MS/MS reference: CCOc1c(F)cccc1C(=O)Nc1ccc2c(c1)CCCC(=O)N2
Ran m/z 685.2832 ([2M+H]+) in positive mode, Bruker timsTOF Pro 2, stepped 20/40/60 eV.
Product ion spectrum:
#m/z	Height	assignment
139.020	5	C7H4FO2+
167.051	21	C9H8FO2+
177.103	3
315.114	7	C17H16FN2O3+
343.146	100	C19H20FN2O3+
CCS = 271.9
